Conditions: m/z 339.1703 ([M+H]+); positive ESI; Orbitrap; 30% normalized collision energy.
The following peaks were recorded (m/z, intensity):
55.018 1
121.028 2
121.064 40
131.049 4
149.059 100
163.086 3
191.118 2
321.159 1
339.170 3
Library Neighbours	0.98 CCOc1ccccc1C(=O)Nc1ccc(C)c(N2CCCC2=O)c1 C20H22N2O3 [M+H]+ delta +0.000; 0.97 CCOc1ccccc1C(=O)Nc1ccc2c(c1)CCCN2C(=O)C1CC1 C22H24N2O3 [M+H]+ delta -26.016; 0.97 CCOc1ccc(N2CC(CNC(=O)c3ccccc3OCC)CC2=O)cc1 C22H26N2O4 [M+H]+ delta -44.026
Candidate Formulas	C20H22N2O3 (-0.1 ppm), C14H23N6O2P (+3.0 ppm), C15H31ClN2S2 (+3.9 ppm), C17H29ClF2S (-4.8 ppm); 22 CHNOPSFCl formulas within 5 ppm
Formula	C20H22N2O3
Precursor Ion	C20H23N2O3+
Fragments	149.059 C9H9O2+; 131.049 C9H7O+; 121.064 C8H9O+
Smiles	CCOc1ccccc1C(=O)Nc1cccc(NC(=O)C2CC2)c1C
